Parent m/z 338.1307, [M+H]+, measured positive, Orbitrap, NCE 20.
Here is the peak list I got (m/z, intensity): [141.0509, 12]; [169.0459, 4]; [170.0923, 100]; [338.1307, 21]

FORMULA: C16H17F2N3O3
SMILES: O=C(CCc1cccc(F)c1F)N1CCCC(c2n[nH]c(=O)o2)C1
